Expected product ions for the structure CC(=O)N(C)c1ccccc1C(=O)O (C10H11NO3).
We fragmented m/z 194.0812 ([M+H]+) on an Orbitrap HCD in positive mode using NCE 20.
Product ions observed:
(134.060;100) [C8H8NO+] (152.070;20) [C8H10NO2+] (176.070;9) [C10H10NO2+]
